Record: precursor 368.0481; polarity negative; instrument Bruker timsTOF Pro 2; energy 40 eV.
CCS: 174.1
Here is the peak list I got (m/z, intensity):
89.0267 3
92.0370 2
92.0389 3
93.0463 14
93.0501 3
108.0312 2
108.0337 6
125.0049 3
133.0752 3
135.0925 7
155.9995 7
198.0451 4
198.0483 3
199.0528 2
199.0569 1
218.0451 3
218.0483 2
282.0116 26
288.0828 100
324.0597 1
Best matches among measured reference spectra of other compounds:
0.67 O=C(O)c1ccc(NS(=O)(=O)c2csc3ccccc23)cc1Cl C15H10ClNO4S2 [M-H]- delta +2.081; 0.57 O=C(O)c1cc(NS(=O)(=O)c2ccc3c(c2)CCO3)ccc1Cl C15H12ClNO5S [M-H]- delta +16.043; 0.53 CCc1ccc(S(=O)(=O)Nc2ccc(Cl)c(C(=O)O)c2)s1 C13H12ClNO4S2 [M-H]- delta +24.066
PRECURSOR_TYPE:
[M-H]-
Which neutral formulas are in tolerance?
C15H16ClN3O4S (+1.0 ppm), C15H14Cl2FN5O (-1.5 ppm), C12H18F2N3O2PS2 (+2.1 ppm), C11H11F4N5O3S (+9.5 ppm); 152 CHNOPSFCl formulas within 10 ppm
What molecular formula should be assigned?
C15H16ClN3O4S
For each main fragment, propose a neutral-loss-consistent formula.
288.0828 C14H14N3O2S-, 282.0116 C11H9ClN3O2S-, 135.0925 C8H11N2-, 93.0463 C5H5N2-, 89.0267 C6H3N-
Enter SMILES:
CC1CCCc2nc(S(=O)(=O)Nc3ccc(Cl)c(C(=O)O)c3)cn21
